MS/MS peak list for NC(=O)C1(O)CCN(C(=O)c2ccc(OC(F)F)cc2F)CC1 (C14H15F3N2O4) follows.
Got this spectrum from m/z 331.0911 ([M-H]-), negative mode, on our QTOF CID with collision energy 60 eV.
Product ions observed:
```text
1) m/z = 91.019 rel = 787 id = C6H3O-
2) m/z = 92.015 rel = 20
3) m/z = 93.015 rel = 47 id = C6H2F-
4) m/z = 96.045 rel = 22 id = C5H6NO-
5) m/z = 110.046 rel = 33
6) m/z = 111.025 rel = 754 id = C6H4FO-
7) m/z = 121.007 rel = 26
8) m/z = 131.037 rel = 50
9) m/z = 138.010 rel = 36
10) m/z = 141.015 rel = 442
11) m/z = 142.028 rel = 145 id = C9H4NO-
12) m/z = 146.021 rel = 25
13) m/z = 146.051 rel = 25
14) m/z = 154.031 rel = 999 id = C7H5FNO2-
15) m/z = 154.066 rel = 34
16) m/z = 159.031 rel = 27 id = C7H4F3N-
17) m/z = 161.022 rel = 342 id = C7H4F3O-
18) m/z = 166.029 rel = 33
19) m/z = 236.073 rel = 318 id = C12H11FNO3-
```
